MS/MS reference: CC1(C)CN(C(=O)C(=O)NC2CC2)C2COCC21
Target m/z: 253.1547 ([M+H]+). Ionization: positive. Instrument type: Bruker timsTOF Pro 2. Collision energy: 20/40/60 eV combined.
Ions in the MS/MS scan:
| m/z | Height | annotation |
| ---: | ---: | ---: |
| 77.0391 | 3 | C6H5+ |
| 79.0546 | 4 | C6H7+ |
| 91.0545 | 4 | C7H7+ |
| 95.0860 | 4 | C7H11+ |
| 107.0860 | 4 | C8H11+ |
| 110.0968 | 9 | C7H12N+ |
| 111.0809 | 3 | C7H11O+ |
| 125.0964 | 4 | C8H13O+ |
| 138.0917 | 9 | C8H12NO+ |
| 140.1073 | 9 | C8H14NO+ |
| 168.1024 | 100 | C9H14NO2+ |
| 253.1550 | 10 | C13H21N2O3+ |
